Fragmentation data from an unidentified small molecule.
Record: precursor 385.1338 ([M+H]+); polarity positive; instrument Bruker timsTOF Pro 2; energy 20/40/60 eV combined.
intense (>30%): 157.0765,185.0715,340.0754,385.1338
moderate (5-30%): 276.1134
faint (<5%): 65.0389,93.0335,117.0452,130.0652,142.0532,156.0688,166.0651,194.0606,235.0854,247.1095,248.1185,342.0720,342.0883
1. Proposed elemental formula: C19H20N4O3S
2. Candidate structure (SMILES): O=C(Nc1ccc(S(=O)(=O)N(C)C)cc1)c1ccc2nc(C)c(C)nc2c1
